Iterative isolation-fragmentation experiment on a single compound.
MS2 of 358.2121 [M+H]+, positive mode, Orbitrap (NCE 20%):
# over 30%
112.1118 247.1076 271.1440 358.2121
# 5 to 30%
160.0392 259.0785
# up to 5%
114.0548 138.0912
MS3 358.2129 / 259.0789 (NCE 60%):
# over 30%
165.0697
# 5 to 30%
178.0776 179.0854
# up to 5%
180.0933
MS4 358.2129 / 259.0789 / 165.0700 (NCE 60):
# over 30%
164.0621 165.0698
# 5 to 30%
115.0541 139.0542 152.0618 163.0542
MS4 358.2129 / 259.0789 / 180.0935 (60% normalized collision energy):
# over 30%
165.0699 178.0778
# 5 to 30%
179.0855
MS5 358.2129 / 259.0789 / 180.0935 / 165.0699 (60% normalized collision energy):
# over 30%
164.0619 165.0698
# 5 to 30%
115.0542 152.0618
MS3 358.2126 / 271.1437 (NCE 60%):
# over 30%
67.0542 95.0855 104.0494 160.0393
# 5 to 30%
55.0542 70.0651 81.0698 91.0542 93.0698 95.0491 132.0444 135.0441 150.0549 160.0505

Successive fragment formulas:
C20H28N3O3+, minus C4H9NO gives C16H19N2O2+
Formula: C20H27N3O3
Smiles: Cc1cc(C(=O)N2CCOCC2)ccc1NC(=O)N1CCC(C2CC2)C1
